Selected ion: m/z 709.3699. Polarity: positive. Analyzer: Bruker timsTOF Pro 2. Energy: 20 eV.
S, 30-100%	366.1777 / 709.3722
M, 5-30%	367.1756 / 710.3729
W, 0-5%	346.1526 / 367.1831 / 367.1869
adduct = [2M+Na]+
neutral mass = 343.1896
formula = C19H25N3O3
